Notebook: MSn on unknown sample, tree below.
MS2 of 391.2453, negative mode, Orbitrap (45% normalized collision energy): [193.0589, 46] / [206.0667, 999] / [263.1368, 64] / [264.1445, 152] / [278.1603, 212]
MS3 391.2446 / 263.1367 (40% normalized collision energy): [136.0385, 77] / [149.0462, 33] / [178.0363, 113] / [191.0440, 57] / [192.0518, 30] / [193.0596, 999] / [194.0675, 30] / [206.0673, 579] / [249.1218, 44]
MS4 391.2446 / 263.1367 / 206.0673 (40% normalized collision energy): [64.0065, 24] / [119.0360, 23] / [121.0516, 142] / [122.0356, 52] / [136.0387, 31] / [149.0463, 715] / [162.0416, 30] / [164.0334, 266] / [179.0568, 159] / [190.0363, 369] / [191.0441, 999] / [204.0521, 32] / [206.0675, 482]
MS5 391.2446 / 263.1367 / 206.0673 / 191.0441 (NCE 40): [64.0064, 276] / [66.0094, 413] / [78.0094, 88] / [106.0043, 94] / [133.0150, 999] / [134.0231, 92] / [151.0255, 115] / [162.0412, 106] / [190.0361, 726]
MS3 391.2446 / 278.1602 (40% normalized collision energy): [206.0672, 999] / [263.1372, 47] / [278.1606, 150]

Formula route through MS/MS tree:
C19H31N6O3-, minus C7H14NO gives C12H17N5O2-, minus C4H9 gives C8H8N5O2-, minus CH3 gives C7H5N5O2-
C19H31N6O3-, minus C6H11NO gives C13H20N5O2-
{"adduct": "[M-H]-", "formula": "C19H32N6O3", "smiles": "CC(C)CCNC(=O)Cn1c(NCCC(C)C)nc2c1c(=O)n(C)c(=O)n2C"}
